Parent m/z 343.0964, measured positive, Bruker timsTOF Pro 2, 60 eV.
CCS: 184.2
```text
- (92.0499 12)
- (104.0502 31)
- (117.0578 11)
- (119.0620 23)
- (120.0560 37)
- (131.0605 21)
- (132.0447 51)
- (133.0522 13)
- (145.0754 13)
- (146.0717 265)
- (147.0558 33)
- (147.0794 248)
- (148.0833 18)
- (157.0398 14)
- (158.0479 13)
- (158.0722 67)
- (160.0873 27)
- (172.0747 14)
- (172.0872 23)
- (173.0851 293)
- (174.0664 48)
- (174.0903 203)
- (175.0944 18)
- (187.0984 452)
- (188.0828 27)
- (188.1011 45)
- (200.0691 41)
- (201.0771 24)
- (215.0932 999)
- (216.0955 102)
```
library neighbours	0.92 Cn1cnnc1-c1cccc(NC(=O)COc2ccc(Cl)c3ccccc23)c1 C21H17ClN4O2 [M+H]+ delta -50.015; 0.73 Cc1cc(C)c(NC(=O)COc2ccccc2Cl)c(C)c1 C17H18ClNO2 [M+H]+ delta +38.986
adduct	[M+H]+
formula	C17H15ClN4O2
precursor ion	C17H16ClN4O2+
fragments	215.0932 C11H11N4O+; 187.0984 C10H11N4+; 146.0717 C8H8N3+
rdbe	12
groups	amide, benzene ring, aryl chloride
smiles	Cn1cnnc1-c1cccc(NC(=O)COc2ccccc2Cl)c1
